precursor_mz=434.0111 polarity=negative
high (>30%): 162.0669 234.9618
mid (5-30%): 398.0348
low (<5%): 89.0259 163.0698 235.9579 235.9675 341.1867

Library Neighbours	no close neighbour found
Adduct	[M+Cl]-
Formula	C17H13ClF3N3OS
Fragments	398.0348 C17H12ClF3N3OS-, 234.9618 C9H3ClF3S-, 162.0669 C8H8N3O-
Smiles	O=C(NC1CCc2cn[nH]c2C1)c1sc2cc(C(F)(F)F)ccc2c1Cl
Instrument	Bruker timsTOF Pro 2
Collision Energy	20/40/60 eV combined
Ccs	266.4
